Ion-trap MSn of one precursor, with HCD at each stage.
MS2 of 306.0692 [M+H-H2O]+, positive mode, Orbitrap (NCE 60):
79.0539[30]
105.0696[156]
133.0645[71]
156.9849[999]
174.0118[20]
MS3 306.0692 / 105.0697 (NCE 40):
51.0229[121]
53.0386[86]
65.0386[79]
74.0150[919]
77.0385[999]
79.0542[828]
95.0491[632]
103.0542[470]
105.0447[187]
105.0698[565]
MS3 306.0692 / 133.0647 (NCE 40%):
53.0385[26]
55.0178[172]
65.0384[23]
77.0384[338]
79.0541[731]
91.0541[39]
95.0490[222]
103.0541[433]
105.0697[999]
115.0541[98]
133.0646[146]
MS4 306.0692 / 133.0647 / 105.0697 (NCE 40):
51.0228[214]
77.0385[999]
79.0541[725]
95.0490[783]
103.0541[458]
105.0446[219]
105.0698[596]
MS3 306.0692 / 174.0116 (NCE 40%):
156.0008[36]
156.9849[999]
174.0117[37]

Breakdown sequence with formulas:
C16H14ClFNO2+, minus C8H5ClFNO2 gives C8H9+
C16H14ClFNO2+, minus C7H5ClFNO gives C9H9O+, minus CO gives C8H9+
C16H14ClFNO2+, minus C9H8O gives C7H6ClFNO+
Molecular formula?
C16H15ClFNO3
Enter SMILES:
O=C(NCC1(O)CCCc2occc21)c1c(F)cccc1Cl
